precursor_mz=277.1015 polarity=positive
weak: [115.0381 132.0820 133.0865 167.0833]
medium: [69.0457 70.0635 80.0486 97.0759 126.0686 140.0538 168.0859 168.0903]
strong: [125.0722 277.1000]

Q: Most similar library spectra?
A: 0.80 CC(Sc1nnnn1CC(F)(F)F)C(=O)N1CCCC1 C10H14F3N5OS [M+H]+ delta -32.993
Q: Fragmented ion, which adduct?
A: [M+H-CH3OH]+
Q: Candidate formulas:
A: C12H18F6O2 (-2.1 ppm), C13H25O4PS (-2.2 ppm), C20H17FO2 (-2.7 ppm), C15H20N2O3S (+3.2 ppm); 42 CHNOPSFCl formulas within 10 ppm
Q: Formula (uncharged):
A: C15H20N2O3S
Q: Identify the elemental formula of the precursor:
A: C14H17N2O2S+
Q: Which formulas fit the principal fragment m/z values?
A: 168.0903 C8H12N2O2+, 140.0538 C7H10NS+, 125.0722 C6H9N2O+, 97.0759 C5H9N2+, 69.0457 C3H5N2+
Q: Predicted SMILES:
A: COCCN1CCN(C(=O)CSc2ccccc2)CC1=O
Q: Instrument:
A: Bruker timsTOF Pro 2
Q: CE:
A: stepped 20/40/60 eV
Q: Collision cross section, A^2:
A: 158.3
